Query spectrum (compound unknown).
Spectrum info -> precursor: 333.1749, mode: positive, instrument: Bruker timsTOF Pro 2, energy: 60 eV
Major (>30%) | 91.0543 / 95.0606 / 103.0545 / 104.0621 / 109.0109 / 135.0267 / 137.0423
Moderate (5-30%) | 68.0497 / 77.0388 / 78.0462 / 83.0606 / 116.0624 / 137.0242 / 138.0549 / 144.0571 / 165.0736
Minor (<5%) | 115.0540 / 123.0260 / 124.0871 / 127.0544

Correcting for [M+H]+, the parent compound comes out at 333.1749 - 1.0073 = 332.1676 Da.
Of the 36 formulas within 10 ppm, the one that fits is C17H24N4OS (+1.6 ppm, RDBE 8).
Interpreting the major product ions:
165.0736 C10H13S+, loss of C7H12N4O
137.0423 C8H9S+, loss of C9H16N4O
135.0267 C8H7S+, loss of C9H18N4O
109.0109 C6H5S+, loss of C11H20N4O
104.0621 C8H8+, loss of C9H17N4OS
103.0545 C8H7+, loss of C9H18N4OS
95.0606 C5H7N2+, loss of C12H18N2OS
91.0543 C7H7+, loss of C10H18N4OS; benzyl/tropylium
83.0606 C4H7N2+, loss of C13H18N2OS
Bond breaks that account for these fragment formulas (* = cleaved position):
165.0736 *C(C)c1ccc(SCC)cc1
137.0423 *c1ccc(SCC)cc1
135.0267 *c1ccc(SCC)cc1
109.0109 *Sc1ccc(*)cc1
Annotation: CCSc1ccc(C(C)NC(=O)N(C)Cc2cnn(C)c2)cc1, C17H24N4OS
